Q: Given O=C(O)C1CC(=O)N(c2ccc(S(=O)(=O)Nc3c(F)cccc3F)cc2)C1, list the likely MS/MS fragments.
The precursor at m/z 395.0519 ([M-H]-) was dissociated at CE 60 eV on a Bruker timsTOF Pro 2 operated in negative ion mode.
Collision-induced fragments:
{"masses": [99.0088, 118.0301, 127.0240, 128.0321, 134.0245, 159.0693, 211.0674, 295.0366],
 "heights": [12, 100, 12, 17, 18, 35, 7, 8]}
